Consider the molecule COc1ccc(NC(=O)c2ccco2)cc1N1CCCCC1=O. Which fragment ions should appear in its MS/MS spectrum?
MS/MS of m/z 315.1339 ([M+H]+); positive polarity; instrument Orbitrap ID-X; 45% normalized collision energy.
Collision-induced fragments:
high, 30-100%:
160.075, 219.113, 259.108, 297.124
mid, 5-30%:
95.012, 133.076, 135.092, 145.052, 175.087, 188.094, 189.079, 203.081, 229.061, 230.069, 239.082, 247.109, 253.097, 271.107, 315.132
